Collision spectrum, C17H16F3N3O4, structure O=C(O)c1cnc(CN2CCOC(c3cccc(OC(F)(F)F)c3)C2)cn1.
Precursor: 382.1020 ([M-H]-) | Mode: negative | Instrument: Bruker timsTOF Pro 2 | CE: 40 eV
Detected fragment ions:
84.9912[100] (CF3O-)
93.0453[4] (C5H5N2-)
120.0562[12] (C6H6N3-)
203.0319[8]
CCS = 199.7
